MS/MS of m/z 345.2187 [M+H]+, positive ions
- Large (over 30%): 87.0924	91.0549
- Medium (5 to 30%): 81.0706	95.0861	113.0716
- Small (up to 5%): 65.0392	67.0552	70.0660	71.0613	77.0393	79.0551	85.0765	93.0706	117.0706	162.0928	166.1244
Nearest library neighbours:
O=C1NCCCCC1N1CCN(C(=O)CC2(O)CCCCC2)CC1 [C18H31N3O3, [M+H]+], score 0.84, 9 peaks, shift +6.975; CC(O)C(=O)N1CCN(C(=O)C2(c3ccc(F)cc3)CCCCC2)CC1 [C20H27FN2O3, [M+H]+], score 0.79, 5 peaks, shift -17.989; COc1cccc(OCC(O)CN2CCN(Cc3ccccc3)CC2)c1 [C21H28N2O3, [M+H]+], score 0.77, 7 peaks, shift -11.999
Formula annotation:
C20H28N2O3
Which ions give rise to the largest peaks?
113.0716 C5H9N2O+; 95.0861 C7H11+; 91.0549 C7H7+; 87.0924 C4H11N2+; 81.0706 C6H9+
What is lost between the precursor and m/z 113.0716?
C15H20O2
Which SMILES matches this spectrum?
O=C(Cc1ccccc1)N1CCN(C(=O)CC2(O)CCCCC2)CC1
Instrument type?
Bruker timsTOF Pro 2
Which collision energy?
60 eV
